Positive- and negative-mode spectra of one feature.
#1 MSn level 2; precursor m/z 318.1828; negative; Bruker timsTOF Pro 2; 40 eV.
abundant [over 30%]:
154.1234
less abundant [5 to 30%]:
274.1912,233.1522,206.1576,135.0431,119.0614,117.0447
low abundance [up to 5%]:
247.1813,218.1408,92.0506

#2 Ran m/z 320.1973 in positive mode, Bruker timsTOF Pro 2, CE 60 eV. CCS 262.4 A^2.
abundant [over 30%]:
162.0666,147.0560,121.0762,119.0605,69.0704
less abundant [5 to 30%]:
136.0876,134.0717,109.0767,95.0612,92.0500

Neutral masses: 319.1901 from 318.1828 as [M-H]-; 319.1900 from 320.1973 as [M+H]+.
Q: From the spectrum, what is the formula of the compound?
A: C17H25N3O3
Q: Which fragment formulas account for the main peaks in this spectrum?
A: from the [M-H]- precursor, 274.1912 C16H24N3O-, 154.1234 C9H16NO-, 119.0614 C7H7N2-, 117.0447 C7H5N2-
Q: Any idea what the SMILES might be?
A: CC(C)(C(=O)NC1CCCn2nc(C(=O)O)cc21)C1CCCC1
